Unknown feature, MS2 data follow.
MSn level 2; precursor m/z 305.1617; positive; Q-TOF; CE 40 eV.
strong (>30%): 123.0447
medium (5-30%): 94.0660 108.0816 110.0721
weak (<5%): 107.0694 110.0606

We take [M+H]+, so the intact neutral weighs 305.1617 - 1.0073 = 304.1544 Da.
Mass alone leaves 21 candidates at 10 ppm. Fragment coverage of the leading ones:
C12H21FN4O4 -0.9 ppm, 100%
C13H25N2O4P -2.5 ppm, 100%
C15H20N4O3 +2.9 ppm, 100%
C10H21ClN8O +5.7 ppm, 100%
Tie-break: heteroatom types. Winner C15H20N4O3 (+2.9 ppm, RDBE 8); runner-up C12H21FN4O4 needs more element kinds.
Fragment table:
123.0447 C7H7O2+, loss of C8H14N4O
110.0721 C5H8N3+, loss of C10H13NO3
110.0606 C6H8NO+, loss of C9H13N3O2
108.0816 C7H10N+, loss of C8H11N3O3
94.0660 C6H8N+, loss of C9H13N3O3
Answer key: 4-[(3S,4S)-1-(3,5-dimethylfuran-2-carbonyl)-4-methoxypyrrolidin-3-yl]-1-methyl-1H-1,2,3-triazole (C15H20N4O3); SMILES n1nc(C2CN(C(=O)c3oc(C)cc3C)CC2OC)cn1C
